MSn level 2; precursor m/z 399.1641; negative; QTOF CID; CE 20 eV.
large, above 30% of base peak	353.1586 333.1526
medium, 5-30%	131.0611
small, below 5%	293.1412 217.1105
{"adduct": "[M+HCOO]-", "neutral_mass": "354.1667", "fragments": "353.1586 C17H20F3N4O-; 333.1526 C17H19F2N4O-; 131.0611 C8H7N2-", "formula": "C17H21F3N4O", "smiles": "Cc1nc2ccccc2n1CCNC(=O)N1CCCC(C(F)(F)F)C1"}
